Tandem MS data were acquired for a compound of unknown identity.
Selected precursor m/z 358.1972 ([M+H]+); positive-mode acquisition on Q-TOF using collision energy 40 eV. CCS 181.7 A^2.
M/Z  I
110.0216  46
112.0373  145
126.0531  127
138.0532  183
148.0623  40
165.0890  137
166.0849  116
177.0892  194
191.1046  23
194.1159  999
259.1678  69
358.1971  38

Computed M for [M+H]+: 358.1972 - 1.0073 = 357.1899
Accurate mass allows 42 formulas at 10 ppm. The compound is C15H22F3N7 (+2.9 ppm, 7 rings plus double bonds).
Fragments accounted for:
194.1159 C9H15F3N+, loss of C6H8N6
177.0892 C9H12F3+, loss of C6H11N7
166.0849 C7H11F3N+, loss of C8H12N6
165.0890 C8H12F3+, loss of C7H11N7
138.0532 C5H7F3N+, loss of C10H16N6
126.0531 C4H7F3N+, loss of C11H16N6
112.0373 C3H5F3N+, loss of C12H18N6
Substructure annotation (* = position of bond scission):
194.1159 *CCC1CCN(CC(F)(F)F)CC1
166.0849 *C1CCN(CC(F)(F)F)CC1
Result: 1-methyl-N6-{2-[1-(2,2,2-trifluoroethyl)piperidin-4-yl]ethyl}-1H-pyrazolo[3,4-d]pyrimidine-4,6-diamine | C15H22F3N7 | Cn1ncc2c(N)nc(NCCC3CCN(CC(F)(F)F)CC3)nc21
